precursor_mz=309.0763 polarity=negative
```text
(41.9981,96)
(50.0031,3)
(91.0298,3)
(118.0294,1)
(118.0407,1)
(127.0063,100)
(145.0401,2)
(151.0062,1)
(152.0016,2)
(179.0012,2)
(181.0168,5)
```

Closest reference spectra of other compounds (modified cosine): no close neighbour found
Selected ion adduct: [M-H]-
Formula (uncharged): C13H15ClN4O3
Elemental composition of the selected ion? C13H14ClN4O3-
Annotate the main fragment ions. 181.0168 C8H6ClN2O-; 127.0063 C5H4ClN2-; 91.0298 C5H3N2-; 41.9981 CNO-
List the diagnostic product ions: 41.9981 = cyanate
rdbe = 8
Q: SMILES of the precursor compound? CC(C)N1C(=O)CC(NC(=O)Nc2cncc(Cl)c2)C1=O
Which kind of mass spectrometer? Orbitrap ID-X
Which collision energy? NCE 60%
